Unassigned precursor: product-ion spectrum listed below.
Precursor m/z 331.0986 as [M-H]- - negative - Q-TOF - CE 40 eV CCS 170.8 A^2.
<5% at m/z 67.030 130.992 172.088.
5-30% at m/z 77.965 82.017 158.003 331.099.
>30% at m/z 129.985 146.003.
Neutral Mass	332.1055
Precursor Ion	C14H15N6O2S-
Fragments	158.003 C4H4N3O2S-, 146.003 C3H4N3O2S-, 77.965 NO2S-
Formula	C14H16N6O2S
Rdbe	10
Groups	sulfonamide, pyridine, piperidine, imidazole
Smiles	O=S(=O)(c1c[nH]cn1)N1CCCC(c2nnc3ccccn23)C1
